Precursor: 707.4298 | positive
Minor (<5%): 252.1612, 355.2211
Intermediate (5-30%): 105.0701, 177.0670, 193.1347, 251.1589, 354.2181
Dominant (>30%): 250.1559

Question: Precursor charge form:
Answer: [2M+H]+
Question: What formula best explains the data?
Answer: C21H27N3O2
Question: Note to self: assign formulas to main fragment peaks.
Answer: 354.2181 C21H28N3O2+, 250.1559 C13H20N3O2+, 177.0670 C9H9N2O2+
Question: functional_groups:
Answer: amide, secondary amine, benzene ring
Question: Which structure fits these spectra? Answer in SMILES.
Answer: CCN(CC)C(=O)c1cccc(NC(=O)CNC(C)c2ccccc2)c1
Question: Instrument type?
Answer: Bruker timsTOF Pro 2
Question: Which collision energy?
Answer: 40 eV
Question: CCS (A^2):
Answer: 273.6
